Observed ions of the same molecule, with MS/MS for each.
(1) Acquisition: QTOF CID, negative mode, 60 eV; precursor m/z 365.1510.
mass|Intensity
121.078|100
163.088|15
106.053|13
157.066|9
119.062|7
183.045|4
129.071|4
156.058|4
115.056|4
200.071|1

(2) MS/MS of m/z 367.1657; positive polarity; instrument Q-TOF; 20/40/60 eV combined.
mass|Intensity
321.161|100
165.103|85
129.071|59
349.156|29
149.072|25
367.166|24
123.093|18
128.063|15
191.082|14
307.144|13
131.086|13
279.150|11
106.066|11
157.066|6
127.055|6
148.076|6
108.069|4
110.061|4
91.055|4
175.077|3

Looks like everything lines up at 366.1583 from 365.1510 as [M-H]-, 366.1584 from 367.1657 as [M+H]+ neutral.
Q: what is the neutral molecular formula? C21H22N2O4
Note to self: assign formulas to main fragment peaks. from the [M+H]+ precursor, 349.156 C21H21N2O3+; 321.161 C20H21N2O2+; 165.103 C9H13N2O+; 149.072 C8H9N2O+; 129.071 C10H9+
Give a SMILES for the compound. CC(=O)N(C)c1cccc(NC(=O)CC2(C(=O)O)Cc3ccccc3C2)c1
Give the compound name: 2-({[3-(N-methylacetamido)phenyl]carbamoyl}methyl)-2,3-dihydro-1H-indene-2-carboxylic acid
